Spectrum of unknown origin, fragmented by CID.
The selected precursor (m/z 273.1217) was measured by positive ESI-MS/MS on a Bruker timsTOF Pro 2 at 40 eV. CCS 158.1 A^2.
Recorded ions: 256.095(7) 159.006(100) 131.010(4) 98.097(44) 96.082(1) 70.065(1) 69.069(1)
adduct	[M+H]+
formula	C13H15F3N2O
smiles	CC1CCNCC1NC(=O)c1ccc(F)c(F)c1F
name	2,3,4-trifluoro-N-(4-methylpiperidin-3-yl)benzamide
